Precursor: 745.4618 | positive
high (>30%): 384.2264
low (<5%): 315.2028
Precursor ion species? [2M+Na]+. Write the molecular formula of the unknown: C20H31N3O3. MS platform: Bruker timsTOF Pro 2. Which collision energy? 60 eV. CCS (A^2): 277.4.
